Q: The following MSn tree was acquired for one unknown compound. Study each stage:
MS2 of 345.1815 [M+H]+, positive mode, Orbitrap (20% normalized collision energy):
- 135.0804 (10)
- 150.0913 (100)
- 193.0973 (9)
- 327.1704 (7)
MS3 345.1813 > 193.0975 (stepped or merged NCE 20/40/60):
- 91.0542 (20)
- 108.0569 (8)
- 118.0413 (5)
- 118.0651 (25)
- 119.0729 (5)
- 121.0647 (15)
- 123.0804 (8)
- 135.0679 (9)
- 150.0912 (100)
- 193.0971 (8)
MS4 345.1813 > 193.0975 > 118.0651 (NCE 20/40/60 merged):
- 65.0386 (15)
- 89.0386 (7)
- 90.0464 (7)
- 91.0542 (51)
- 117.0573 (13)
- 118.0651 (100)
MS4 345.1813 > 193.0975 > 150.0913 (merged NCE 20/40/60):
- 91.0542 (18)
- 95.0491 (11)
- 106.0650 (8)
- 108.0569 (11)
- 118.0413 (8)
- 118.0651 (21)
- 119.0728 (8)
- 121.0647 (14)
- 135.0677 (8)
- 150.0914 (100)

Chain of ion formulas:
C19H25N2O4+ -(C9H12O2)-> C10H13N2O2+ -(C2H5NO2)-> C8H8N+
C19H25N2O4+ -(C9H12O2)-> C10H13N2O2+ -(CHNO)-> C9H12NO+
1. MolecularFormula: C19H24N2O4
2. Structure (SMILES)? COc1cccc(C(O)CNC(=O)NC(C)c2cccc(OC)c2)c1
